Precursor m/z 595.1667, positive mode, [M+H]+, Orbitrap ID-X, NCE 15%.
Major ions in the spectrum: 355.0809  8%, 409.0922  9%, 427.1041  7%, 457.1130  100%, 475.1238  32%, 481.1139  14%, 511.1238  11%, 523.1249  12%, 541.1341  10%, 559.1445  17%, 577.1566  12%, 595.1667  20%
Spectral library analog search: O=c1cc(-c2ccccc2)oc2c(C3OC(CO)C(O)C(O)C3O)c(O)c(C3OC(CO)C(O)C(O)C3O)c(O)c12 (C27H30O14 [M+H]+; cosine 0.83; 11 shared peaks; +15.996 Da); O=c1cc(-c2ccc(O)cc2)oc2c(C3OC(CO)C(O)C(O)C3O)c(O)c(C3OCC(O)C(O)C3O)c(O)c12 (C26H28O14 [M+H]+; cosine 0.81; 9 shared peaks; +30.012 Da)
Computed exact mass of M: 594.1585
Formula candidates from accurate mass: C27H30O15 (+1.6 ppm), C28H38Cl2F2O3S2 (-2.2 ppm), C20H36ClF5N2O6S2 (-4.9 ppm); 450 CHNOPSFCl formulas within 5 ppm
What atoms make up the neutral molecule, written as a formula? C27H30O15
From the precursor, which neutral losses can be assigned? H4O2 (two waters) to 559.1445
Structure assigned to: Paniculatin
Suggested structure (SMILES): O=c1c(-c2ccc(O)cc2)coc2c(C3OC(CO)C(O)C(O)C3O)c(O)c(C3OC(CO)C(O)C(O)C3O)c(O)c12
Family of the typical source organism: Rutaceae
